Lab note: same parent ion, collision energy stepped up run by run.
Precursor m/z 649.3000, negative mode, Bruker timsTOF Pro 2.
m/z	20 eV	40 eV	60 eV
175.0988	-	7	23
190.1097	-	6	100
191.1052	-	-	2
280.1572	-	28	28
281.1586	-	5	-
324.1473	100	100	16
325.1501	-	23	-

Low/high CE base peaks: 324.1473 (C17H18N5O2-) / 190.1097 (C9H12N5-).
- Which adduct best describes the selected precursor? [2M-H]-
- What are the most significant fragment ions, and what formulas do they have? 324.1473 C17H18N5O2-, 280.1572 C16H18N5-, 190.1097 C9H12N5-, 175.0988 C9H11N4-
- Which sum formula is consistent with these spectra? C17H19N5O2
- Structure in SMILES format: CC(C)(C)c1nnc2ccc(NCc3ccc(C(=O)O)cc3)nn12
- What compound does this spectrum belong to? 4-[({3-tert-butyl-[1,2,4]triazolo[4,3-b]pyridazin-6-yl}amino)methyl]benzoic acid
